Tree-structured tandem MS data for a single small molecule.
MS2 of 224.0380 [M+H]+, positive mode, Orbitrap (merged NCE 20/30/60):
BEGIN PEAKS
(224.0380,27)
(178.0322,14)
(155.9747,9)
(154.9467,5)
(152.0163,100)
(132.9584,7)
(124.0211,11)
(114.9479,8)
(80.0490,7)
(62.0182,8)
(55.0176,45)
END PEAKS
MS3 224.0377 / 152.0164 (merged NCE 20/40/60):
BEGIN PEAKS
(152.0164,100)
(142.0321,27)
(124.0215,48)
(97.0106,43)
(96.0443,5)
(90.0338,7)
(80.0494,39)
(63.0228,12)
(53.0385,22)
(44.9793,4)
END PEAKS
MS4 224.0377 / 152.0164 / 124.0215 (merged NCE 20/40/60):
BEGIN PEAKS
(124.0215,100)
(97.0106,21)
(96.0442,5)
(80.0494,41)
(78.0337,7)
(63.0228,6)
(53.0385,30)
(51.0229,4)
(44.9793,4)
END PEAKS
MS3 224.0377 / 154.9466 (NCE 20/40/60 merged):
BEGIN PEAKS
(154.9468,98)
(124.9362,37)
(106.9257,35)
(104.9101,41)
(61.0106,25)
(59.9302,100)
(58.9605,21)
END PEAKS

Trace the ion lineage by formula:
C10H10NO3S+, minus C3H4O2 gives C7H6NOS+, minus CO gives C6H6NS+
Anyone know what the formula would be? C10H9NO3S
What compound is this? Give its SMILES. O=C1CCSc2ccc(C(=O)O)cc2N1
